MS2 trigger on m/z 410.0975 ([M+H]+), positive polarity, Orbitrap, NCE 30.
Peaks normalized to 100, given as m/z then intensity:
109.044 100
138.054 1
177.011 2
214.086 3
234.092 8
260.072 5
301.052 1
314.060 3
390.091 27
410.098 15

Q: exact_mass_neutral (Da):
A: 409.0896
Q: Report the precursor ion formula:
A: C21H17FN3O3S+
Q: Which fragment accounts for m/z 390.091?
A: C21H16N3O3S+
Q: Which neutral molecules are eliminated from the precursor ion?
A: FH (hydrogen fluoride) to 390.091
Q: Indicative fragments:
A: 109.044 = fluorobenzyl
Q: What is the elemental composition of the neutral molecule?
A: C21H16FN3O3S
Q: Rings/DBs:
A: 15
Q: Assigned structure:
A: Cn1cc(OCc2ccc(F)cc2)c(=O)cc1C(=O)Nc1nc2ccccc2s1
